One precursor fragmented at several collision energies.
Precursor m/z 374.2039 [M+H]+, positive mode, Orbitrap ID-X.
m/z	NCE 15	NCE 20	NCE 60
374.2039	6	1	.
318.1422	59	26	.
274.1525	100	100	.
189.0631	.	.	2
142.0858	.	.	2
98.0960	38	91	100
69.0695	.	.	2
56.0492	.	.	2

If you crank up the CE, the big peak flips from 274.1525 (C13H19F3N3+) to 98.0960 (C6H12N+).
{"formula": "C18H26F3N3O2", "smiles": "c1(C(F)(F)F)ccnc(N(C)CC2CCN(C(=O)OC(C)(C)C)CC2)c1"}
